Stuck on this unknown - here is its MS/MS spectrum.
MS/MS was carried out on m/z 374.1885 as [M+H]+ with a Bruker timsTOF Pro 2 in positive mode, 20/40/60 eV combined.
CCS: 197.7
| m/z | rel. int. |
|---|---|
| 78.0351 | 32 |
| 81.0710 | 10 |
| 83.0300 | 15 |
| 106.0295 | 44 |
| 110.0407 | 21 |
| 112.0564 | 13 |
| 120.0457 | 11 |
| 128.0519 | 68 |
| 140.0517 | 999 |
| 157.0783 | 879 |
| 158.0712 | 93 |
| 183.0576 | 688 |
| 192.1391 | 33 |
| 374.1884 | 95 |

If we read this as [M+H]+, the neutral should be 374.1885 - 1.0073 = 373.1812 Da.
Formula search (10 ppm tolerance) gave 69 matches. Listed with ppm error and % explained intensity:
C13H24FN9OS +1.0 ppm, 100%
C18H29FNO4P -1.6 ppm, 100%
C20H24FN3O3 +2.8 ppm, 100%
Fragment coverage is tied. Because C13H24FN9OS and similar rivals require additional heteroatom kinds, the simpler C20H24FN3O3 is chosen (+2.8 ppm; RDBE 10).
Major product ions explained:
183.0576 C8H8FN2O2+, loss of C12H17NO
158.0712 C9H8N3+, loss of C11H17FO3
157.0783 C7H10FN2O+, loss of C13H15NO2
140.0517 C7H7FNO+, loss of C13H18N2O2
128.0519 C6H7FNO+, loss of C14H18N2O2
Each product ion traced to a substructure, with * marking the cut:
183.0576 *C(=O)NCc1nccc(OC)c1F
157.0783 *NCc1nccc(OC)c1F
140.0517 *Cc1nccc(OC)c1F
128.0519 *c1nccc(OC)c1F
Conclusion: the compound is COc1ccnc(CNC(=O)NC2CC(Oc3ccccc3)C2(C)C)c1F, formula C20H24FN3O3.
